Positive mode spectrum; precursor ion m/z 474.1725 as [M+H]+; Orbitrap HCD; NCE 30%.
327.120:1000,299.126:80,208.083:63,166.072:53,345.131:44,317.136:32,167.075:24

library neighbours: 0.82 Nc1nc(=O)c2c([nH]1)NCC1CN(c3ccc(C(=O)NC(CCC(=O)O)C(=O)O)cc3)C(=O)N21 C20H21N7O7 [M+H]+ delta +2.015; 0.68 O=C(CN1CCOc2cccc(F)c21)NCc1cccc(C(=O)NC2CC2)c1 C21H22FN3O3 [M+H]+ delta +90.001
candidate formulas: C20H23N7O7 (-1.4 ppm), C13H28F4N5O7P (-2.2 ppm), C22H32ClNO6S (+2.8 ppm), C23H22F3N5O3 (-4.8 ppm); 131 CHNOPSFCl formulas within 5 ppm
formula: C20H23N7O7
fragments: 345.131 C15H17N6O4+; 327.120 C15H15N6O3+; 299.126 C14H15N6O2+; 208.083 C8H10N5O2+; 166.072 C6H8N5O+
neutral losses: C5H7NO3 (pyroglutamic acid) to 345.131
name: Calcium levofolinate
smiles: Nc1nc(=O)c2c([nH]1)NCC(CNc1ccc(C(=O)NC(CCC(=O)O)C(=O)O)cc1)N2C=O
main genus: Homo
